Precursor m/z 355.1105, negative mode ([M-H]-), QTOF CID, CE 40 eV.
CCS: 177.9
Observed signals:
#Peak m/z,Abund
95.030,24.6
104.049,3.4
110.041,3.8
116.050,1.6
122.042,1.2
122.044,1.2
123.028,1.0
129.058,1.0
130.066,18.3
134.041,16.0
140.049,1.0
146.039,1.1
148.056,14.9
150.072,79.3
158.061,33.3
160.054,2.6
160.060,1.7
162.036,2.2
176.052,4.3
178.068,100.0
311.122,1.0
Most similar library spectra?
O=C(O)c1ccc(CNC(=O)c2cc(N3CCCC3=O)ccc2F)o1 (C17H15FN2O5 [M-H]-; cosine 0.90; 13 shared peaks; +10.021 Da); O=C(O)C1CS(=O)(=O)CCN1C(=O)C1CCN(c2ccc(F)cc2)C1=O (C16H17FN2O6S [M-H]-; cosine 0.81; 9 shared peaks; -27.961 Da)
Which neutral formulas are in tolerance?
C13H25ClN2O5S (+1.4 ppm), C19H17FN2O4 (+1.5 ppm), C19H17F5O (-6.1 ppm), C13H22ClFN2O6 (+7.7 ppm), C9H21ClN8O3S (+9.0 ppm); 101 CHNOPSFCl formulas within 10 ppm
Molecular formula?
C19H17FN2O4
Which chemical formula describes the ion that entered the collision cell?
C19H16FN2O4-
Which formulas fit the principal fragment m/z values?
178.068 C10H9FNO-; 158.061 C10H8NO-; 150.072 C9H9FN-
SMILES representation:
O=C(O)c1ccc(CNC(=O)c2cc(N3CCCC3=O)ccc2F)cc1
